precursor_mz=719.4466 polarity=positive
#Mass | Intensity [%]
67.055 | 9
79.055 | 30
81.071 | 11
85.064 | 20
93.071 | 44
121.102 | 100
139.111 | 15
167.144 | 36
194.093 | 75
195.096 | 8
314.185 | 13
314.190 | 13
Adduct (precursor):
[2M+H]+
Assigned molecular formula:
C20H29N3O3
Parent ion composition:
C40H59N6O6+
Connectivity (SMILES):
CCOC1CC(N(C)C(=O)c2cc(C)c(C(N)=O)cn2)C12CCCCC2
MS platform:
Bruker timsTOF Pro 2
Which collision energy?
60 eV
CCS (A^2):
275.1
